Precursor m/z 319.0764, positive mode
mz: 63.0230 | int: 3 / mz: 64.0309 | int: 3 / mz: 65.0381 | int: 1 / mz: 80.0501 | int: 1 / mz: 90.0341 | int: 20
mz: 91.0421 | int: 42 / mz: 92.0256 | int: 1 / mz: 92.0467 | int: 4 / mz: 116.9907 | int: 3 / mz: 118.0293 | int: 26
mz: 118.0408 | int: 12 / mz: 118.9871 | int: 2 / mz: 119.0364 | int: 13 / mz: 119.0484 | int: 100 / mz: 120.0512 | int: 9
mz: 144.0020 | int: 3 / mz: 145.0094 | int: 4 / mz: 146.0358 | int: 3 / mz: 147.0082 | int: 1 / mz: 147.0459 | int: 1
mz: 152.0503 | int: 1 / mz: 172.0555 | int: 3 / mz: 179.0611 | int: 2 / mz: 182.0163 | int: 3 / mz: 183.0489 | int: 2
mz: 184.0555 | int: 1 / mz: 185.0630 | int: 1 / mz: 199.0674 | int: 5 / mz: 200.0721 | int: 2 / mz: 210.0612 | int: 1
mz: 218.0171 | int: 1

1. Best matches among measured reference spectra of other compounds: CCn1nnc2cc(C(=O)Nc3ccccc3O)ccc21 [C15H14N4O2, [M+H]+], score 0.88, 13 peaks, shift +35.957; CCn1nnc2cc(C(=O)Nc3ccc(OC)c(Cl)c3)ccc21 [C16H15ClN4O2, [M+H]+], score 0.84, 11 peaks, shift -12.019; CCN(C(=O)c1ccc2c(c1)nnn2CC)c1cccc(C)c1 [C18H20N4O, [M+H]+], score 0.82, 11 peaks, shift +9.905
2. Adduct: [M+H]+
3. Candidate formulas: C12H13ClF2N4O2 (-1.2 ppm), C15H12ClFN4O (+2.4 ppm), C23H10O2 (+3.3 ppm), C18H11ClN4 (+6.0 ppm); 79 CHNOPSFCl formulas within 10 ppm
4. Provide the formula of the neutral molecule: C15H12ClFN4O
5. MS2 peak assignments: 146.0358 C7H4N3O+, 118.0293 C7H4NO+, 90.0341 C6H4N+
6. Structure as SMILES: CCn1nnc2cc(C(=O)Nc3cccc(Cl)c3F)ccc21
7. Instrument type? Bruker timsTOF Pro 2
8. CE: 60 eV
9. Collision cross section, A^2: 176.8
